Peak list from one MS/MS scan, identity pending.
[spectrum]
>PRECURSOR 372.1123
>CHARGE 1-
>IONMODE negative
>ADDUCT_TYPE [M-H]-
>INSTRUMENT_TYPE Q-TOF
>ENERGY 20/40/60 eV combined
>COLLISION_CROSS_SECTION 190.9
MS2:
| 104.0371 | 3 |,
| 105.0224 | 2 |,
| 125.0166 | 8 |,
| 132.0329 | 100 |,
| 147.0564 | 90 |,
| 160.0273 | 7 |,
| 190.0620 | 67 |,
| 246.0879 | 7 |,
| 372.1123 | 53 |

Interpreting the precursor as [M-H]- gives M = 372.1123 + 1.0073, i.e. 373.1196 Da.
Taking C19H20ClN3O3 from the 100 candidates at 10 ppm (+0.7 ppm error, RDBE 11).
Key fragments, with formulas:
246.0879 C12H12N3O3-, loss of C7H7Cl
190.0620 C9H8N3O2-, loss of C10H11ClO
147.0564 C8H7N2O-, loss of C11H12ClNO2
125.0166 C7H6Cl-, loss of C12H13N3O3
Assign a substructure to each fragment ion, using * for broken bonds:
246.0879 *C(C)(CO)NC(=O)c1cnn2c(OC)cccc12
190.0620 *NC(=O)c1cnn2c(OC)cccc12
147.0564 *c1cnn2c(OC)cccc12
125.0166 *Cc1ccc(Cl)cc1
Compound: COc1cccc2c(C(=O)NC(C)(CO)Cc3ccc(Cl)cc3)cnn12; Formula: C19H20ClN3O3
